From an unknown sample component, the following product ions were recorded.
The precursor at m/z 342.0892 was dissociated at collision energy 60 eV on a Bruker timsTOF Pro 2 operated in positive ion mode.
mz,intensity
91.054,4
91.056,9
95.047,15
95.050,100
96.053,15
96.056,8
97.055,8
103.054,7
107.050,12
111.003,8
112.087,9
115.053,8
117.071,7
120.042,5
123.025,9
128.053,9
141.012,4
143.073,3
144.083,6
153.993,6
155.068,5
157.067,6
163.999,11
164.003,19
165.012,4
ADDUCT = [M+Na]+
FRAGMENTS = 165.012 C7H5N2OS+, 164.003 C7H4N2OS+, 143.073 C10H9N+, 141.012 C5H5N2OS+, 120.042 C5H7NNaO+, 111.003 C4H3N2S+, 107.050 C7H7O+, 95.050 C6H7O+
FORMULA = C15H17N3O3S
NAME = N-cyclopropyl-2-acetamido-N-[(5-methylfuran-2-yl)methyl]-1,3-thiazole-4-carboxamide
SMILES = CC(=O)Nc1nc(C(=O)N(Cc2ccc(C)o2)C2CC2)cs1
